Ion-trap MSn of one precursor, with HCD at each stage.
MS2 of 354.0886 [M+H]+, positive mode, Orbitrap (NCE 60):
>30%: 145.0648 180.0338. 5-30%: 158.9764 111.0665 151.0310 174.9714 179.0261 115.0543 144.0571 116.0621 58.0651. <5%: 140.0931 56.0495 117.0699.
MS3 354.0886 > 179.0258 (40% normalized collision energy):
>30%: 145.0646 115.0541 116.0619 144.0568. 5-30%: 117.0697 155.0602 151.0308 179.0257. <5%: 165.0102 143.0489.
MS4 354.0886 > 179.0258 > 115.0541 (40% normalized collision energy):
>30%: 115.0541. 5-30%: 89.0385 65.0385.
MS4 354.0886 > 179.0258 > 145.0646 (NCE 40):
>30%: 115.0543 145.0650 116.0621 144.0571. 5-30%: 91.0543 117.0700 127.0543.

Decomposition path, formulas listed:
C15H18Cl2N5O+ -(C5H10ClN5)-> C10H8ClO+
1. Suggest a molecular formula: C15H17Cl2N5O
2. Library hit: 8,9-dichloro-N-[(1-cyclopropyl-1H-1,2,3,4-tetrazol-5-yl)methyl]-2,3,4,5-tetrahydro-1-benzoxepin-5-amine
3. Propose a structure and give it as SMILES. Clc1ccc2c(c1Cl)OCCCC2NCc1nnnn1C1CC1
